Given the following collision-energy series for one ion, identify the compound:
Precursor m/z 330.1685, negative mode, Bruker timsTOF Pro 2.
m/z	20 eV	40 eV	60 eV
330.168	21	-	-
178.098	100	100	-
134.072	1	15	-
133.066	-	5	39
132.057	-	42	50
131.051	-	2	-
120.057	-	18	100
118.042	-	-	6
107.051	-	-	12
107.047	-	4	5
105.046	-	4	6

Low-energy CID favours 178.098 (C9H12N3O-), whereas high-energy CID favours 120.057 (C6H6N3-).
What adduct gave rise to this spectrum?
[M-H]-
What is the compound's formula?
C15H21N7O2
Can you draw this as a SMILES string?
c1(N2CCOCC2)ccc(NC(=O)NCc2nncn2CC)cn1
Best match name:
3-[(4-ethyl-4H-1,2,4-triazol-3-yl)methyl]-1-[6-(morpholin-4-yl)pyridin-3-yl]urea
